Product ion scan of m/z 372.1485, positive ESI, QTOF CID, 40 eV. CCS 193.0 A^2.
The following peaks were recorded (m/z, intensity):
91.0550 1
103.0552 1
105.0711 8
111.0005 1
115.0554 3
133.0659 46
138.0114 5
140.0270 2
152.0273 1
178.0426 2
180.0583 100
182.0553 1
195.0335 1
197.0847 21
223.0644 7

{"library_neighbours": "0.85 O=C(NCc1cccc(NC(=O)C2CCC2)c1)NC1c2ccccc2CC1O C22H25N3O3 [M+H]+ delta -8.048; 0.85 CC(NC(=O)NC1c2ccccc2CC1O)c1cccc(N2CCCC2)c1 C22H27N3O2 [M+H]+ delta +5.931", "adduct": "[M+H]+", "formula": "C20H22ClN3O2", "fragments": "223.0644 C11H12ClN2O+, 197.0847 C10H14ClN2+, 180.0583 C10H11ClN+, 138.0114 C7H5ClN+, 133.0659 C9H9O+, 105.0711 C8H9+", "smiles": "O=C(NC1CCN(c2cccc(Cl)c2)C1)NC1c2ccccc2CC1O"}
